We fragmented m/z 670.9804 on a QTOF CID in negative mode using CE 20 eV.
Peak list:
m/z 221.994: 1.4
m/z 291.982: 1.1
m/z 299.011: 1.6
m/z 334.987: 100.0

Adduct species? [2M-H]-
So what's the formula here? C12H8ClF3N2O2S
The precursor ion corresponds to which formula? C24H15Cl2F6N4O4S2-
